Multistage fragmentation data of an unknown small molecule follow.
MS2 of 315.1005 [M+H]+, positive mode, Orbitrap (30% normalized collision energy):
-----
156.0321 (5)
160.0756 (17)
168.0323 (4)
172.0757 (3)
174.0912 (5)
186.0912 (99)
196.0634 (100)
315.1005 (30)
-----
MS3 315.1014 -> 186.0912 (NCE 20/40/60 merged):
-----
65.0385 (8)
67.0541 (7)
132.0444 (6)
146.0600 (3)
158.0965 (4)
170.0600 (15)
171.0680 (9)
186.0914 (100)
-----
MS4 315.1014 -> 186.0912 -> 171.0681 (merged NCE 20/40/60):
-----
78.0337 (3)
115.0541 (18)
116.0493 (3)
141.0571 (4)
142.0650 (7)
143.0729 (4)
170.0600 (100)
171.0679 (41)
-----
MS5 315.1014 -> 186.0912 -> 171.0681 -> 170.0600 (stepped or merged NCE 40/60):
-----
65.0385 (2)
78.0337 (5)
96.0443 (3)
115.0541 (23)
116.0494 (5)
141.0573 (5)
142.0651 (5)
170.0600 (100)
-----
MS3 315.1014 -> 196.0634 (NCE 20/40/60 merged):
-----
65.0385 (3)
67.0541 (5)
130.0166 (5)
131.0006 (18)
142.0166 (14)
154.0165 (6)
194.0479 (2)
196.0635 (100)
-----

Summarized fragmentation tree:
C16H16ClN4O+ -(C4H4ClN3)-> C12H12NO+ -(CH3)-> C11H9NO+ -(H)-> C11H8NO+
C16H16ClN4O+ -(C7H5NO)-> C9H11ClN3+
FORMULA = C16H15ClN4O
SMILES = Clc1cnc(N2CCCC(c3nc4ccccc4o3)C2)nc1
